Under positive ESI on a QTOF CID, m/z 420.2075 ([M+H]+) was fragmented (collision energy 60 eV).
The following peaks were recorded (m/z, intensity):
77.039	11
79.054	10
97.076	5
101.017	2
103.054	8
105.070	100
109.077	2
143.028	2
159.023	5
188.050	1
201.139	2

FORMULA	C20H29N5O3S
SMILES	Cc1ccc(CN2CCCN(C(=O)CNS(=O)(=O)c3cn(C)c(C)n3)CC2)cc1
NAME	1,2-dimethyl-N-(2-{4-[(4-methylphenyl)methyl]-1,4-diazepan-1-yl}-2-oxoethyl)-1H-imidazole-4-sulfonamide
